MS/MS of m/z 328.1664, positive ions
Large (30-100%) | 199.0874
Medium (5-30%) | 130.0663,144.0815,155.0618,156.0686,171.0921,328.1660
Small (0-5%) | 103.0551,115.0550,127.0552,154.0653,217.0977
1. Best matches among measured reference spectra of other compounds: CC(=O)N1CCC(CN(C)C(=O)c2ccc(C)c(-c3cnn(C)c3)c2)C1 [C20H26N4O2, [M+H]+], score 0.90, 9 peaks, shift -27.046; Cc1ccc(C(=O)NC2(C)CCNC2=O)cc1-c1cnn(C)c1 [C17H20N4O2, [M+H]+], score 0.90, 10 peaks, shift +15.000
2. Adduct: [M+H]+
3. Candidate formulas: C13H24F3N3OS (-0.3 ppm), C18H21N3O3 (+2.5 ppm), C17H26ClNO3 (-3.0 ppm), C13H27F2N3S2 (-7.1 ppm), C18H24ClF2N (+7.9 ppm); 36 CHNOPSFCl formulas within 10 ppm
4. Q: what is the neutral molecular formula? C18H21N3O3
5. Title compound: rac-(1R,3S)-3-[4-methyl-3-(1-methyl-1H-pyrazol-4-yl)benzamido]cyclopentane-1-carboxylic acid
6. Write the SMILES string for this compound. Cc1ccc(C(=O)NC2CCC(C(=O)O)C2)cc1-c1cnn(C)c1
7. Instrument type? Bruker timsTOF Pro 2
8. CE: 20/40/60 eV combined
9. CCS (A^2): 184.0
